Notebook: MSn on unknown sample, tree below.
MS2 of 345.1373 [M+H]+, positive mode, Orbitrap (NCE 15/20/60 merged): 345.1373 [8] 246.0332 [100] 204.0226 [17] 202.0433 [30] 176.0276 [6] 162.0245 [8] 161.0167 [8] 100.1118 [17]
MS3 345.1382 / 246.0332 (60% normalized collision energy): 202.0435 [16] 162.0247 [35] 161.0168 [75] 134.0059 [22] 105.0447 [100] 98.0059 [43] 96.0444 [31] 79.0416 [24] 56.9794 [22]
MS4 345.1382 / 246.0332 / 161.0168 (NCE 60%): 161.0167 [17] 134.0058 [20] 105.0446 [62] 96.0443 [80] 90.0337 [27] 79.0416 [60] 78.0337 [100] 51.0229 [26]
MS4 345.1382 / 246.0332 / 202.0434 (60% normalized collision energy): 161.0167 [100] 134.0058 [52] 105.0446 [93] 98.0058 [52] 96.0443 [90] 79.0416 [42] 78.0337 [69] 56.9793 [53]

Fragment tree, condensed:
C17H21N4O2S+, minus C6H13N gives C11H8N3O2S+, minus C3H3NO2 gives C8H5N2S+
C17H21N4O2S+, minus C6H13N gives C11H8N3O2S+, minus CO2 gives C10H8N3S+
- State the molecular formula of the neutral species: C17H20N4O2S
- Can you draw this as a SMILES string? CC(=O)Nc1c(-c2ccccn2)nsc1C(=O)N1CCC(C)CC1
- Known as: N-[5-(4-METHYLPIPERIDINE-1-CARBONYL)-3-(PYRIDIN-2-YL)-1,2-THIAZOL-4-YL]ACETAMIDE
